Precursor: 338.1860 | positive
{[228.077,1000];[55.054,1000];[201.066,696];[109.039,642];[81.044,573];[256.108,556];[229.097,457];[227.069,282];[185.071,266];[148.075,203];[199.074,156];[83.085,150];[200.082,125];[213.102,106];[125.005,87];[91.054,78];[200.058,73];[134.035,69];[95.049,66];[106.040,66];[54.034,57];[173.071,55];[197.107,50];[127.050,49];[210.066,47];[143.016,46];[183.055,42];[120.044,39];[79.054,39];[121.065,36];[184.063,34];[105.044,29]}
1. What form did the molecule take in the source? [M+H]+
2. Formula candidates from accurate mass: C20H23N3O2 (-0.9 ppm), C17H27ClF3N (+0.9 ppm), C14H29Cl2N5 (-3.8 ppm); 14 CHNOPSFCl formulas within 5 ppm
3. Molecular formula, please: C20H23N3O2
4. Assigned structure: CCOc1ccc(-c2cc3c(=O)n(CC4CCCC4)ccn3n2)cc1
5. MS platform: Orbitrap ID-X
6. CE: NCE 60
